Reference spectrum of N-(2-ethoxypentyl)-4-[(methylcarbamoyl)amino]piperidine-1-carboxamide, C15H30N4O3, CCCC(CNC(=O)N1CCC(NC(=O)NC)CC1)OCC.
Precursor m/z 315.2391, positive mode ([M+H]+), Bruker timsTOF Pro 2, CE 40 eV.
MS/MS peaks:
Big peaks: 153.0662; 127.0871; 84.0810. Mid-size peaks: 238.1557; 184.1090; 110.0602; 101.1073; 99.0554; 82.0653; 75.0554. Small peaks: 67.0547.
